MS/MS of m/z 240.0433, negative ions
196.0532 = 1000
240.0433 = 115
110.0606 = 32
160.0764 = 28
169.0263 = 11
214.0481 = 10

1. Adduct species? [M-H]-
2. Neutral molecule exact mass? 241.0506
3. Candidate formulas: C11H12ClNO3 (0.0 ppm), C10H12NO4P (+0.8 ppm), C9H14ClF2NS (+0.9 ppm); 12 CHNOPSFCl formulas within 5 ppm
4. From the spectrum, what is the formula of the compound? C11H12ClNO3
5. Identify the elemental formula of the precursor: C11H11ClNO3-
6. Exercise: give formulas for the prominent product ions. 196.0532 C10H11ClNO-; 110.0606 C6H8NO-
7. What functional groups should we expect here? carboxylic acid, amide, benzene ring, aryl chloride
8. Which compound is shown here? 2-chloro-5-(2-methylpropanamido)benzoic acid
9. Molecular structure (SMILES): CC(C)C(=O)Nc1ccc(Cl)c(C(=O)O)c1
10. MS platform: Orbitrap ID-X
11. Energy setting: NCE 15/20/60 merged
